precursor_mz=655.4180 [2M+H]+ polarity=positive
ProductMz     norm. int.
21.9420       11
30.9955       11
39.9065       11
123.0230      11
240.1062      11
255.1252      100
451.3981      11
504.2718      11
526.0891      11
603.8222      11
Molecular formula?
C18H25N5O
Give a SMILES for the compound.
CC(C)N(C)C(=O)N1CCC(c2cc(-c3ccncc3)[nH]n2)CC1
Instrument:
Bruker timsTOF Pro 2
CE:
60 eV
CCS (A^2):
276.5
